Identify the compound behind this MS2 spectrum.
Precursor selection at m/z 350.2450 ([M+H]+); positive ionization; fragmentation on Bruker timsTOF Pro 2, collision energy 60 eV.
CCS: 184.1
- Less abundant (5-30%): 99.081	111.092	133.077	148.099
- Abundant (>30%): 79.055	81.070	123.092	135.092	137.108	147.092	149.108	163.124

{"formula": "C19H31N3O3", "smiles": "O(CC1CCCCO1)C(C)C(=O)N1CCCC1c1c(C)nn(C)c1C"}
